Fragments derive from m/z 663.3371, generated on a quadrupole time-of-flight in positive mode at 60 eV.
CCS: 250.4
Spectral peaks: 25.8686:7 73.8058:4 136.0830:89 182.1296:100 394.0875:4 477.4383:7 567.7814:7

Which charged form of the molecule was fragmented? [2M+H]+. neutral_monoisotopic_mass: 331.1644. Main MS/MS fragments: 182.1296 C9H16N3O+. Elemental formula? C16H21N5O3. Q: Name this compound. 3-methyl-1-{2-[3-(2-methyl-1H-imidazol-1-yl)piperidin-1-yl]-2-oxoethyl}-1,2,3,4-tetrahydropyrimidine-2,4-dione. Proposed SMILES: Cc1nccn1C1CCCN(C(=O)Cn2ccc(=O)n(C)c2=O)C1.
